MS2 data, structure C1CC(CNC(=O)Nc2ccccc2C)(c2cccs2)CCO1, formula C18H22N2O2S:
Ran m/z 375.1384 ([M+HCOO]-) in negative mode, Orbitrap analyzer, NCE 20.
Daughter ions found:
INTENSE, over 30%: 44.998 / 106.066 / 329.133
